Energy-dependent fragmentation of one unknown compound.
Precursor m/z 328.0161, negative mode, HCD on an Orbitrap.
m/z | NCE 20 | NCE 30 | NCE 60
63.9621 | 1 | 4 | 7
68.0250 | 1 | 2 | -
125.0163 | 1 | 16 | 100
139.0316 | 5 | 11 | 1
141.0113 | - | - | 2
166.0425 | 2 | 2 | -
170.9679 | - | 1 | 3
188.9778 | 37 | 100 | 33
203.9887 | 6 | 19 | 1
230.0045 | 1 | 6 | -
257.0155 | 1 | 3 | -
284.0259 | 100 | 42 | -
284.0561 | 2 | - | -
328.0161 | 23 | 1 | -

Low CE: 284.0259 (C11H11ClN3O2S-) most intense. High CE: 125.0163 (C7H6Cl-) most intense.
{"adduct": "[M-H]-", "formula": "C12H12ClN3O4S", "smiles": "c1(Cl)ccc(S(=O)(=O)Nc2cnn(CC(=O)O)c2)c(C)c1"}
